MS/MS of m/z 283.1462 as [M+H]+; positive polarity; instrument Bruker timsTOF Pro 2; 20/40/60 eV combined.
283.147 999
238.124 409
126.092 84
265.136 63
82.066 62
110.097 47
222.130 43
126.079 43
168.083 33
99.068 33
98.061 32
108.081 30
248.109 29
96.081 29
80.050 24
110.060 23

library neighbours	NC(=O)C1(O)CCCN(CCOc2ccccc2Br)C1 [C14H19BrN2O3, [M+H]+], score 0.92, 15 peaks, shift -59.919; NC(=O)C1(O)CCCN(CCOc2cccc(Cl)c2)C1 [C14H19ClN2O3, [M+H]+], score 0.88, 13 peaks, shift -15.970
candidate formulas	C14H19FN2O3 (+3.4 ppm), C11H24Cl2N4 (+4.0 ppm), C9H17F3N6O (-9.5 ppm), C9H22N4O4S (+9.7 ppm); 24 CHNOPSFCl formulas within 10 ppm
formula	C14H19FN2O3
precursor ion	C14H20FN2O3+
smiles	NC(=O)C1(O)CCCN(CCOc2ccccc2F)C1
name	1-[2-(2-fluorophenoxy)ethyl]-3-hydroxypiperidine-3-carboxamide
